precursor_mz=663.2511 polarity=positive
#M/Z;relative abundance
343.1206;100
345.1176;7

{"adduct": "[2M+Na]+", "neutral_mass": "320.1307", "formula": "C15H20N4O2S", "instrument": "Bruker timsTOF Pro 2", "collision_energy": "40 eV", "ccs": "249.3"}
